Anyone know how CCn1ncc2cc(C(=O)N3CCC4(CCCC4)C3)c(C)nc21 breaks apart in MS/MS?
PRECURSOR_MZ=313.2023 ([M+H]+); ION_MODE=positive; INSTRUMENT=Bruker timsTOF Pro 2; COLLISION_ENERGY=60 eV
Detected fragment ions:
{77.039, 5%} C6H5+|{78.035, 8%} C5H4N+|{79.055, 4%} C6H7+|{81.071, 5%} C6H9+|{92.050, 3%} C6H6N+|{105.046, 49%}|{106.065, 3%} C7H8N+|{118.053, 3%}|{132.057, 100%} C7H6N3+|{133.065, 11%} C9H9O+|{134.073, 5%} C7H8N3+|{145.065, 5%}|{160.052, 23%} C8H6N3O+|{160.088, 46%} C9H10N3+|{162.067, 5%} C8H8N3O+|{188.083, 39%} C10H10N3O+
